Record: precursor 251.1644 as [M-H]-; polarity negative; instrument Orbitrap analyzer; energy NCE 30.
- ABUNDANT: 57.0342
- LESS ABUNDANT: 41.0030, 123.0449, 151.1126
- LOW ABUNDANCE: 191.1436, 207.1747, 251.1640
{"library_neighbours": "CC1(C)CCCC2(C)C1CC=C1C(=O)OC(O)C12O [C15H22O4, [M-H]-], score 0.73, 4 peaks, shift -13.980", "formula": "C15H24O3", "rdbe": "4", "groups": "carboxylic acid; ketone", "smiles": "C=C(C=CC(CCC(=O)O)C(C)C)CCC(C)=O"}
